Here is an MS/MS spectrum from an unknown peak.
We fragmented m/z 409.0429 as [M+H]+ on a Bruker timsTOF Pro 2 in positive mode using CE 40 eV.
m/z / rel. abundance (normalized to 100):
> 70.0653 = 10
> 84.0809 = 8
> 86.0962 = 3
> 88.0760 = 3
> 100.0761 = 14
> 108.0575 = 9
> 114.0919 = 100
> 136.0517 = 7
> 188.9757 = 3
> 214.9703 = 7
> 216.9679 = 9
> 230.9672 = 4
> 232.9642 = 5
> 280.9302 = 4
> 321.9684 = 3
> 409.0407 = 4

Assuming [M+H]+, what neutral mass results? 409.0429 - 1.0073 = 408.0356 Da.
Elemental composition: C14H21BrN2O5S, +0.4 ppm, RDBE 5.
Interpretation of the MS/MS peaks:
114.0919 C6H12NO+, loss of C8H10BrNO4S
108.0575 C7H8O+, loss of C7H14BrN2O4S
100.0761 C5H10NO+, loss of C9H12BrNO4S; methylene-morpholinium
84.0809 C5H10N+, loss of C9H12BrNO5S
70.0653 C4H8N+, loss of C10H14BrNO5S
Fragment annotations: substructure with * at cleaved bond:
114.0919 *CCN1CCOCC1
100.0761 *CN1CCOCC1
Note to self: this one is c1(OC)cc(S(=O)(=O)NCCN2CCOCC2)c(OC)cc1Br, C14H21BrN2O5S.
